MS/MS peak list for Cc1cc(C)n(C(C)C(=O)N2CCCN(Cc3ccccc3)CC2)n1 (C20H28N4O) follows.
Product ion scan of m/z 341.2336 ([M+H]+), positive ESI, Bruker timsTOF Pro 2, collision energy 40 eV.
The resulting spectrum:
[
341.234;4 = C20H29N4O+
213.139;23 = C14H17N2+
154.111;5 = C8H14N2O+
153.103;4 = C8H13N2O+
126.092;4 = C7H12NO+
123.092;100 = C7H11N2+
98.084;6 = C5H10N2+
91.055;41 = C7H7+
]
